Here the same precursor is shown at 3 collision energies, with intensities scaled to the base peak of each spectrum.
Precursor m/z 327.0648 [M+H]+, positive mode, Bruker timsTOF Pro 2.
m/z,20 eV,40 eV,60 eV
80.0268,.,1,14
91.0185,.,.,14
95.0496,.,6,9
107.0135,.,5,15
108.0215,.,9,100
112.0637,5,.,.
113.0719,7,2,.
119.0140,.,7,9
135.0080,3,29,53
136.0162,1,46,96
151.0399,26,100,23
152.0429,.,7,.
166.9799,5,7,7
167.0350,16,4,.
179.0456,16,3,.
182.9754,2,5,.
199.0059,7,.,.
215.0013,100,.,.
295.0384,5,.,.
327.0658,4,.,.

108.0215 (C6H4O2+) becomes the base peak at high energy, while 215.0013 (C8H7O5S+) holds that role at low energy.
Fragments: 215.0013 C8H7O5S+, 151.0399 C8H7O3+, 135.0080 C7H3O3+, 108.0215 C6H4O2+, 107.0135 C6H3O2+, 91.0185 C6H3O+, 80.0268 C5H4O+
Formula: C13H14N2O6S
Smiles: COC(=O)c1cc(S(=O)(=O)Nc2c(C)noc2C)ccc1O
